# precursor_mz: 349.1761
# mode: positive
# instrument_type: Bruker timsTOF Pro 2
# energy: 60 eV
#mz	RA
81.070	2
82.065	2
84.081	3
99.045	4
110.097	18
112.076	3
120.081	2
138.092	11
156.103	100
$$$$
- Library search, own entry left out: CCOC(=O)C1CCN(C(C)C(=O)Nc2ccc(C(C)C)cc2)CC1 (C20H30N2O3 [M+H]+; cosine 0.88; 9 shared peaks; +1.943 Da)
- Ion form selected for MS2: [M+H]+
- Top-ranked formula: C18H24N2O5
- Top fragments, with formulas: 156.103 C8H14NO2+, 138.092 C8H12NO+, 112.076 C6H10NO+, 110.097 C7H12N+, 99.045 C5H7O2+
- Identify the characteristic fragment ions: 84.081 = tetrahydropyridinium (piperidine type)
- Output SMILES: CC(C(=O)Nc1ccc2c(c1)OCCCO2)N1CCC(C(=O)O)CC1
- Compound: 1-{1-[(3,4-dihydro-2H-1,5-benzodioxepin-7-yl)carbamoyl]ethyl}piperidine-4-carboxylic acid
